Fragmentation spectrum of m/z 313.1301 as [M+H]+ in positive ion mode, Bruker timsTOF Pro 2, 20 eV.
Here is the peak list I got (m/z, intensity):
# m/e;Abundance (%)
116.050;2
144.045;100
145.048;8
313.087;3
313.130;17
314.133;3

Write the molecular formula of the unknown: C16H16N4O3. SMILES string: O=C(NC1COCC1Oc1cn[nH]c1)c1cccc2cc[nH]c12.
